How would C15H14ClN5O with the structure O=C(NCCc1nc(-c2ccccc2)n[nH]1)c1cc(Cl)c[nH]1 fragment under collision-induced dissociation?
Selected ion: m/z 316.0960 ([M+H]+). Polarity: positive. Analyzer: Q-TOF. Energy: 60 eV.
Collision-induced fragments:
**Dominant (over 30%)** 104.050	172.088
**Intermediate (5 to 30%)** 77.039	99.995	119.061	127.990	160.088
CCS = 175.8
